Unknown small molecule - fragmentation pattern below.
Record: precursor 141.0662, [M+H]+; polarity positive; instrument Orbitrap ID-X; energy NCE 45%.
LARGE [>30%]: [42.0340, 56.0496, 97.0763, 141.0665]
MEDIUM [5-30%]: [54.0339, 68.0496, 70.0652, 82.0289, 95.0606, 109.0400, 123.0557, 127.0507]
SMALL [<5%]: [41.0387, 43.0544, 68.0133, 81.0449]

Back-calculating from [M+H]+, 141.0662 - 1.0073 yields a neutral mass of 140.0589 Da.
Of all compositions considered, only C6H8N2O2 agrees within 5 ppm (error +2.5 ppm, RDBE 4).
Major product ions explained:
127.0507 C5H7N2O2+, loss of CH2
123.0557 C6H7N2O+, loss of water (H2O)
109.0400 C5H5N2O+, loss of CH4O
97.0763 C5H9N2+, loss of carbon dioxide (CO2)
95.0606 C5H7N2+, loss of formic acid (or H2O + CO) (CH2O2)
Parts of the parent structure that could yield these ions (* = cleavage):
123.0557 *C(=O)c1c(C)ncn1C
97.0763 *c1c(C)ncn1C
95.0606 *c1c(C)ncn1C
Verdict: OC(=O)c1c(C)ncn1C (formula C6H8N2O2).
